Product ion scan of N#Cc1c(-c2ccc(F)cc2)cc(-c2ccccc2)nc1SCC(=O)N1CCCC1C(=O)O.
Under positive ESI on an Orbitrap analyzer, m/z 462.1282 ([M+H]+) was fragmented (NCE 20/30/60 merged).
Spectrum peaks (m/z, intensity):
BIG PEAKS (over 30%): [319.070, 347.065]
MID-SIZE PEAKS (5 to 30%): [70.065, 116.070, 273.082, 285.082, 286.090, 318.062, 462.128]
SMALL PEAKS (up to 5%): [216.028, 259.033, 292.059]
